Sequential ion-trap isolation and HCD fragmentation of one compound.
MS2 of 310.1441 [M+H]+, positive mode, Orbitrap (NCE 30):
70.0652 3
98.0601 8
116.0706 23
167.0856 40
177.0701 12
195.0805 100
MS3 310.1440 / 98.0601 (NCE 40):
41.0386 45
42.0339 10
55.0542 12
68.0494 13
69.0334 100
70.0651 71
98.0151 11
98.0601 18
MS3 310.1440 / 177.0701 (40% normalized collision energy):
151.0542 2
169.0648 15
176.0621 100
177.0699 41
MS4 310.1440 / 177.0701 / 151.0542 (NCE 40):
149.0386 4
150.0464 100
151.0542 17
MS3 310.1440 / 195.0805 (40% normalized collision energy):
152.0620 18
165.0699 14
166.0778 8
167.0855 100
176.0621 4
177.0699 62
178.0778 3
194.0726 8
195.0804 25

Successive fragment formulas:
C19H20NO3+, minus C14H12O2 gives C5H8NO+
C19H20NO3+, minus C5H11NO3 gives C14H9+, minus C2H2 gives C12H7+
C19H20NO3+, minus C5H9NO2 gives C14H11O+
FORMULA	C19H19NO3
SMILES	C(=O)(O)C1CCN(C(=O)C2CC2c2ccc3ccccc3c2)C1
